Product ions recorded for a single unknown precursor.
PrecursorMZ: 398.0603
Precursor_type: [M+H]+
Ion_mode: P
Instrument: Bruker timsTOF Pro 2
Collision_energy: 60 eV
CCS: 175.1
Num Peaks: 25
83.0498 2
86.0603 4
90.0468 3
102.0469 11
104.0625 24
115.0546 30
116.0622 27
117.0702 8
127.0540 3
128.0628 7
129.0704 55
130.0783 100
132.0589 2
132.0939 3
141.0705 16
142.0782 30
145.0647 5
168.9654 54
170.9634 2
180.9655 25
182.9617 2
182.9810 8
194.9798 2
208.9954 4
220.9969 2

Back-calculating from [M+H]+, 398.0603 - 1.0073 yields a neutral mass of 397.0530 Da.
Elemental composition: C17H20BrNO5, +1.4 ppm, RDBE 8.
With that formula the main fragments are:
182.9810 C8H8Br+, loss of C9H13NO5
180.9655 C8H6Br+, loss of C9H15NO5
168.9654 C7H6Br+, loss of C10H15NO5
142.0782 C11H10+, loss of C6H11BrNO5
141.0705 C11H9+, loss of C6H12BrNO5
130.0783 C10H10+, loss of C7H11BrNO5
129.0704 C10H9+, loss of C7H12BrNO5
Output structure O=C(O)C1CN(C(=O)C2(c3cccc(Br)c3)CCOCC2)CCO1, formula C17H20BrNO5.
